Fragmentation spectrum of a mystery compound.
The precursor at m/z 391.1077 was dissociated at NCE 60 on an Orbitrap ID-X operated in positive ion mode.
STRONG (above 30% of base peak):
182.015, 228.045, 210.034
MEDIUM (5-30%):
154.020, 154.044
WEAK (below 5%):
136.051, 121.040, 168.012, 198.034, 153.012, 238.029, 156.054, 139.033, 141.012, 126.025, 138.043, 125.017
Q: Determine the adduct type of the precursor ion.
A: [M+H]+
Q: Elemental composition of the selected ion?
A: C17H19N4O5S+
Q: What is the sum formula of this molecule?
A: C17H18N4O5S
Q: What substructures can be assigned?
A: amide; lactam; methoxy; thioether; benzene ring
Q: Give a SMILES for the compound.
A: COc1ccc(NC(=O)Cn2ncc3c(c2=O)N(C)C(=O)CS3)c(OC)c1
